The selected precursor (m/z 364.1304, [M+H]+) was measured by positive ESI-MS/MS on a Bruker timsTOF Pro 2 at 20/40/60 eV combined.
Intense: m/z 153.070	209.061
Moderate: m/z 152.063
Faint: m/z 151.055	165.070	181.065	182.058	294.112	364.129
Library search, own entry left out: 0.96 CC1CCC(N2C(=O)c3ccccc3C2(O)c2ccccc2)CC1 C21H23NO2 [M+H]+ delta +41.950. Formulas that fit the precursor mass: C20H17N3O4 (+3.4 ppm), C11H27FN3O3PS2 (+4.3 ppm), C16H19FN5O2P (-8.0 ppm); 98 CHNOPSFCl formulas within 10 ppm. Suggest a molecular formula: C20H17N3O4. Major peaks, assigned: 209.061 C14H9O2+; 153.070 C12H9+; 152.063 C12H8+. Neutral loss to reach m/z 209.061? C6H9N3O2. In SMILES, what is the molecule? Cc1c(C(=O)N2CCOCC2c2ncon2)oc2c1ccc1ccccc12.
